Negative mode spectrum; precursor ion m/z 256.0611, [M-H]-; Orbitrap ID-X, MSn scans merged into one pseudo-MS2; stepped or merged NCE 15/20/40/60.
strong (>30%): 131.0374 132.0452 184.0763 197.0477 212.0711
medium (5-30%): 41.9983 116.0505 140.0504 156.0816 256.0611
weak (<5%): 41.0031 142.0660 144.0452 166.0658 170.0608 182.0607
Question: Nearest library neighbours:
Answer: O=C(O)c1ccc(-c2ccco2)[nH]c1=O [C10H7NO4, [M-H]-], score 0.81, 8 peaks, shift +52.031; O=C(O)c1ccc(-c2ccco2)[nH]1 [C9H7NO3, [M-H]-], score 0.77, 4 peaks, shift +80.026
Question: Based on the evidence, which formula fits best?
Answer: C14H11NO4
Question: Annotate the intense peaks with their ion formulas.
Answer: 212.0711 C13H10NO2-, 197.0477 C12H7NO2-, 184.0763 C12H10NO-, 132.0452 C8H6NO-, 131.0374 C8H5NO-
Question: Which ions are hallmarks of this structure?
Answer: 41.9983 = cyanate
Question: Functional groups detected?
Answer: carboxylic acid; lactam; benzene ring; furan
Question: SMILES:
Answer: O=C(O)c1occc1CN1C(=O)Cc2ccccc21
